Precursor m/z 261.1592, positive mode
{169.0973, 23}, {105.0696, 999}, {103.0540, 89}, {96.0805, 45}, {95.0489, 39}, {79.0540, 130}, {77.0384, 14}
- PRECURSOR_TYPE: [M+H]+
- Formula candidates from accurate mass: C15H20N2O2 (-2.1 ppm), C10H20F4N2O (+2.9 ppm), C8H17FN8O (+3.8 ppm); 5 CHNOPSFCl formulas within 5 ppm
- Which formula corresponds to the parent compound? C15H20N2O2
- Precursor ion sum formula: C15H21N2O2+
- What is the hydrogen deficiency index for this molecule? 7
- 2D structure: O=C1NCC2(CCN(CCc3ccccc3)CC2)O1
- Known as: fenspiride
- Instrument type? Orbitrap ID-X
- CE: 60% (normalized)
